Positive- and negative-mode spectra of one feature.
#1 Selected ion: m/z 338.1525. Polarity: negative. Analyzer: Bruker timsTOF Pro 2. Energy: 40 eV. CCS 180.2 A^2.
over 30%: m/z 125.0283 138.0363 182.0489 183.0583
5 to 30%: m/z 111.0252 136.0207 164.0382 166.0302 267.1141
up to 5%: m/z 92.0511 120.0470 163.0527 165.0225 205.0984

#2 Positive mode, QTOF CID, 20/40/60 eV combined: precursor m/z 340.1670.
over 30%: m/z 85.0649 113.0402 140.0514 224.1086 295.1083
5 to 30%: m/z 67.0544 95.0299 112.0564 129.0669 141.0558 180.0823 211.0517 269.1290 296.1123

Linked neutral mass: 339.1598 from 338.1525 as [M-H]-; 339.1597 from 340.1670 as [M+H]+
Which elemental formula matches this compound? C16H22FN3O4
Peak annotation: from the [M+H]+ precursor, 295.1083 C14H16FN2O4+, 224.1086 C12H15FNO2+, 140.0514 C7H7FNO+, 113.0402 C6H6FO+, 85.0649 C5H9O+
Predicted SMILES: CCNC(=O)NC(=O)CNc1cc(F)ccc1OCC1CCCO1
